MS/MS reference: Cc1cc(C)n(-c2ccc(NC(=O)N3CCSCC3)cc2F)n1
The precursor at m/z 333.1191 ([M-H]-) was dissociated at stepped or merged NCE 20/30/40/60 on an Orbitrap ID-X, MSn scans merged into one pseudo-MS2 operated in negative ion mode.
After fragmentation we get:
strong (>30%): 204.0941 [C11H11FN3-]
medium (5-30%): 65.0145 [C3HN2-] 102.0381 [C4H8NS-] 135.0365 [C7H4FN2-] 143.0616 147.0364 [C8H4FN2-] 169.0647 [C10H7N3-] 174.0473 184.0880 [C11H10N3-] 189.0708
weak (<5%): 42.0348 [C2H4N-] 124.0443 [C6H5FN2-] 148.0443 [C8H5FN2-] 158.0724 168.0568 [C10H6N3-] 333.1204 [C16H18FN4OS-]
